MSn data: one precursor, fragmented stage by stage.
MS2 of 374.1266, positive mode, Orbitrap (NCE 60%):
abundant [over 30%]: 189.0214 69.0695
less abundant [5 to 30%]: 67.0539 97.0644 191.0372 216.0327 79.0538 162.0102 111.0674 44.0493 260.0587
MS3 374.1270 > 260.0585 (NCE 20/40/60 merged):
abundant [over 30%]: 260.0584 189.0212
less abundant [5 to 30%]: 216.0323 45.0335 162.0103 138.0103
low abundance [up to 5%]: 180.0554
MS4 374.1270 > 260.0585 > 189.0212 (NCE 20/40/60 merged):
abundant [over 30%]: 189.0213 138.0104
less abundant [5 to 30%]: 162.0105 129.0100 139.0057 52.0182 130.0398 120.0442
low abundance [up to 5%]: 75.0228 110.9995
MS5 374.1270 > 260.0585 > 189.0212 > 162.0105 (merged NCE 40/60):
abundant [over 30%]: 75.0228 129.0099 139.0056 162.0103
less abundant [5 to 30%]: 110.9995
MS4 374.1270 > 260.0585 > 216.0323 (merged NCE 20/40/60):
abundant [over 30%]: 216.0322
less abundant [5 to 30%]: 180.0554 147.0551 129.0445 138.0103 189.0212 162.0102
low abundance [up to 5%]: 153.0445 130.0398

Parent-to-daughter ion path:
C19H21ClN3O3+ -(C6H10O2)-> C13H11ClN3O+ -(C3H5NO)-> C10H6ClN2+ -(CHN)-> C9H5ClN+
C19H21ClN3O3+ -(C6H10O2)-> C13H11ClN3O+ -(C2H4O)-> C11H7ClN3+
adduct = [M+H]+
formula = C19H20ClN3O3
smiles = O=C(c1ccnc(-c2ccc(Cl)cc2)n1)N1CCOC2(CCOCC2)C1
